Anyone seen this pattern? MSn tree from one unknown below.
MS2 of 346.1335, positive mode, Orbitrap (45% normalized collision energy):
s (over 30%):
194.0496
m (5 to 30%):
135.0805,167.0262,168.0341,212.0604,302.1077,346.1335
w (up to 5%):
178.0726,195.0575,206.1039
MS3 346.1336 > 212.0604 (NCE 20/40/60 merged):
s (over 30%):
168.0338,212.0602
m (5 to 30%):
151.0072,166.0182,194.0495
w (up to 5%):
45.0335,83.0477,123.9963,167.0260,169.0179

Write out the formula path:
C16H20N5O2S+ -(C9H10O)-> C7H10N5OS+
Adduct	[M+H]+
Formula	C16H19N5O2S
Smiles	Cc1ccc(OCCn2c(SCCO)nc3c(N)ncnc32)cc1
